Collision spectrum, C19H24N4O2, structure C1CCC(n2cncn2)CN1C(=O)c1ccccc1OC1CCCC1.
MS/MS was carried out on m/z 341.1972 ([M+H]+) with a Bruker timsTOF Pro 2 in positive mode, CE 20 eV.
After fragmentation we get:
273.1354:999 189.0917:973 171.0810:411 153.1140:352 204.1024:311 121.0290:251 341.1976:206 84.0812:174
